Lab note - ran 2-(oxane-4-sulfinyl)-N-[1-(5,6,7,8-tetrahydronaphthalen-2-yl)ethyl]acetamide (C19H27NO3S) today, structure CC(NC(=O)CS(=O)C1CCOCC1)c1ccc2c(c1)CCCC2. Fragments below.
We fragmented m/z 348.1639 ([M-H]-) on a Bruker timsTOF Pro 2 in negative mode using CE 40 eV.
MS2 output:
LARGE [> 30 %]: 216.139
MEDIUM [5–30 %]: 84.046,101.007,131.086,200.110,268.170
Collision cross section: 187.2
